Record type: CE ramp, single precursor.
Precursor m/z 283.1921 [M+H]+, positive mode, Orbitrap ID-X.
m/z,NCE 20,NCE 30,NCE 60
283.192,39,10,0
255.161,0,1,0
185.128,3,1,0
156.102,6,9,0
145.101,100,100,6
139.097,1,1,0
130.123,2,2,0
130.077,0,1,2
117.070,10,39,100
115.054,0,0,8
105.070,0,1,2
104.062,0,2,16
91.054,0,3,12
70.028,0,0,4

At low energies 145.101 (C11H13+) dominates the spectrum; 117.070 (C9H9+) does so at high energies.
FRAGMENTS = 145.101 C11H13+, 117.070 C9H9+, 104.062 C8H8+, 91.054 C7H7+
FORMULA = C17H22N4
SMILES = c1nc2n(n1)CC(NCc1ccc(C3CCC3)cc1)CC2
